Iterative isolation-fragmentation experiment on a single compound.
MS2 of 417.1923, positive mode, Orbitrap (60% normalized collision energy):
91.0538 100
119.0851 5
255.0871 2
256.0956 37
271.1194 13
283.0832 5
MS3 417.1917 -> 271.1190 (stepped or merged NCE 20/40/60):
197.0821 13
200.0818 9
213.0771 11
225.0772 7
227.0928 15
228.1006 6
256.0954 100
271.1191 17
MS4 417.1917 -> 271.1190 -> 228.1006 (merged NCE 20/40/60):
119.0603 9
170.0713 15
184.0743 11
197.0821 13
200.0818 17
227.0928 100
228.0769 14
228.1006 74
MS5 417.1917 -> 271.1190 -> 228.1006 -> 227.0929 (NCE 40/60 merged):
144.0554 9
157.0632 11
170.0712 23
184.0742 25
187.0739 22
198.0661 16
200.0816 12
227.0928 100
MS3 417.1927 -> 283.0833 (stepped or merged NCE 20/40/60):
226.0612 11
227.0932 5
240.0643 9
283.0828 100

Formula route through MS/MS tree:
C24H25N4O3+ -(C10H10O)-> C14H15N4O2+ -(C2H3O)-> C12H12N4O+ -(H)-> C12H11N4O+
C24H25N4O3+ -(C10H14)-> C14H11N4O3+
Adduct: [M+H]+
Formula: C24H24N4O3
Smiles: CCC(C(=O)Nc1cc(-c2cn3nc(OC)ccc3n2)ccc1OC)c1ccccc1
